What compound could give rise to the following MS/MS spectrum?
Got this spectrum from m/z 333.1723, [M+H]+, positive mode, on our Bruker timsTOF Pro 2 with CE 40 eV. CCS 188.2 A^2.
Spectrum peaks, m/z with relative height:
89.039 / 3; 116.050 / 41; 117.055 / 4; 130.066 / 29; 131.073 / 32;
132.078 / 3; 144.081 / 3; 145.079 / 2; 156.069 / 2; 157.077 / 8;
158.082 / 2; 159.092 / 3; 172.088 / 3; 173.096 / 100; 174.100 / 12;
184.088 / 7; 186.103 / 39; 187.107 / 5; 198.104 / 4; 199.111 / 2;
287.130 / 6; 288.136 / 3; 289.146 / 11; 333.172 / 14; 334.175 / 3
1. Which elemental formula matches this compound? C20H20N4O
2. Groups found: alcohol; aniline nitrogen; nitrile; benzene ring; pyrazole
3. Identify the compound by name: 3-({[1-(2-hydroxyethyl)-3-(2-methylphenyl)-1H-pyrazol-5-yl]amino}methyl)benzonitrile
4. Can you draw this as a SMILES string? Cc1ccccc1-c1cc(NCc2cccc(C#N)c2)n(CCO)n1
